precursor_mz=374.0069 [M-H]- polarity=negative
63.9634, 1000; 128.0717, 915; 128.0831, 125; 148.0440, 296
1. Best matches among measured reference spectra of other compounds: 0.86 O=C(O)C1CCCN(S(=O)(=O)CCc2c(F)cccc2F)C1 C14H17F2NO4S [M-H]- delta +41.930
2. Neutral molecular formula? C14H18BrNO4S
3. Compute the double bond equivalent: 6
4. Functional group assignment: carboxylic acid, sulfonamide, benzene ring, piperidine, aryl bromide
5. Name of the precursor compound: 1-[2-(2-bromophenyl)ethanesulfonyl]piperidine-3-carboxylic acid
6. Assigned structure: O=C(O)C1CCCN(S(=O)(=O)CCc2ccccc2Br)C1
7. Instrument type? Bruker timsTOF Pro 2
8. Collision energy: 60 eV
9. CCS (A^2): 172.7
